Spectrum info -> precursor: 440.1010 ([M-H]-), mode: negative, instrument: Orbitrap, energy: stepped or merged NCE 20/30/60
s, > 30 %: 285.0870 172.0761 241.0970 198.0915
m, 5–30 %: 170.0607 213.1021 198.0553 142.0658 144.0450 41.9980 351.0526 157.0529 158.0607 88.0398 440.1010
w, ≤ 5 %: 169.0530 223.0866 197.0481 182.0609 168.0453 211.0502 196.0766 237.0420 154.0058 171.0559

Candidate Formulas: C13H24N5O8PS (-0.1 ppm), C22H20ClN3O5 (-2.0 ppm), C12H28NO12PS (+2.9 ppm), C15H24F5NO4S2 (+3.6 ppm); 130 CHNOPSFCl formulas within 5 ppm
Formula: C22H20ClN3O5
Fragments: 351.0526 C19H12ClN2O3-, 285.0870 C15H13N2O4-, 198.0553 C12H8NO2-, 172.0761 C11H10NO-, 170.0607 C11H8NO-, 144.0450 C9H6NO-, 142.0658 C10H8N-, 41.9980 CNO-
Diagnostic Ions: 41.9980 = cyanate
Smiles: CC(NC(=O)C(Cc1cc(=O)[nH]c2ccccc12)NC(=O)c1ccc(Cl)cc1)C(=O)O
